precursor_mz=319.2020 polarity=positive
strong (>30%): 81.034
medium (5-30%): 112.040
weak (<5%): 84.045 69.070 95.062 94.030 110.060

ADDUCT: [M+H]+
FORMULA: C18H26N2O3
FRAGMENTS: 112.040 C5H6NO2+, 84.045 C4H6NO+, 81.034 C5H5O+, 69.070 C5H9+
GROUPS: amide; lactam; furan; long alkyl chain
NAME: N-cyclooctyl-1-[(furan-2-yl)methyl]-5-oxopyrrolidine-3-carboxamide
SMILES: N(C(=O)C1CC(=O)N(Cc2ccco2)C1)C1CCCCCCC1
INSTRUMENT: Bruker timsTOF Pro 2
COLLISION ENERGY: 60 eV
CCS: 184.7
